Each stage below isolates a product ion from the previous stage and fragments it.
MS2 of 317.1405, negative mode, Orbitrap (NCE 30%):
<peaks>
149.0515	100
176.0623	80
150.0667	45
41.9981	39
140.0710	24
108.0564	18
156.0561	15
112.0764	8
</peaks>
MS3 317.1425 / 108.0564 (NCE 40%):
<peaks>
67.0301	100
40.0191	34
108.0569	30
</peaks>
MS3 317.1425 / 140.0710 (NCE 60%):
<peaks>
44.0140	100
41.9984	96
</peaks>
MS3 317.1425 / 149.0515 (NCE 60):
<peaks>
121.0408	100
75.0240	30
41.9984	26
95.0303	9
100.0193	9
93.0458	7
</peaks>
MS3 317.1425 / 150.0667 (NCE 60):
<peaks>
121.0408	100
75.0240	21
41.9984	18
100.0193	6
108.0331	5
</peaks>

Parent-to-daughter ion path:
C16H18FN4O2-, minus C9H8FN3 gives C7H10NO2-
C16H18FN4O2-, minus C9H10FNO gives C7H8N3O-
- Which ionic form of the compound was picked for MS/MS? [M-H]-
- Proposed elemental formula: C16H19FN4O2
- Please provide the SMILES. O=C(Nc1cnn(-c2ccccc2F)c1)NC1CCC(O)CC1
- Can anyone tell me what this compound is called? 3-[1-(2-fluorophenyl)-1H-pyrazol-4-yl]-1-[(1r,4r)-4-hydroxycyclohexyl]urea
